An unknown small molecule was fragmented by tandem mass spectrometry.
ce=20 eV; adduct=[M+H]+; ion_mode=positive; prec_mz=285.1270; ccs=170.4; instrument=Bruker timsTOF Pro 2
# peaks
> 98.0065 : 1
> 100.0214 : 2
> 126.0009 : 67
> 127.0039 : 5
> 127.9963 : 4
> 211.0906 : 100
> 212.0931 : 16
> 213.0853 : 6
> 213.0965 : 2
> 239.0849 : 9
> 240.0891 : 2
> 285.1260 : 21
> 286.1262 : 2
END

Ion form [M+H]+; neutral M computed as 285.1270 - 1.0073 = 284.1197.
Of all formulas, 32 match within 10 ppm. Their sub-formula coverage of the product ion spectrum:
C13H20N2O3S +0.9 ppm, 82%
C8H15F3N6O2 -4.0 ppm, 57%
C7H21N6O2PS +4.5 ppm, 53%
C10H18F2N2O5 +4.7 ppm, 61%
C9H19F2N4O2P -5.8 ppm, 55%
The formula C13H20N2O3S best accounts for the observed fragments, at +0.9 ppm and RDBE 5.
Proposed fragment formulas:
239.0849 C11H15N2O2S+, loss of ethanol (C2H6O)
211.0906 C10H15N2OS+, loss of C3H6O2 (methyl acetate or propionic acid)
126.0009 C5H4NOS+, loss of C8H17NO2
Bond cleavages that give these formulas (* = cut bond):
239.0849 *C(=O)C(C)(NC(=O)c1scnc1C)C(C)C
211.0906 *C(C)(NC(=O)c1scnc1C)C(C)C
126.0009 *C(=O)c1scnc1C
Compound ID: ethyl 2,3-dimethyl-2-[(4-methyl-1,3-thiazol-5-yl)formamido]butanoate; molecular formula C13H20N2O3S; SMILES CCOC(=O)C(C)(NC(=O)c1scnc1C)C(C)C
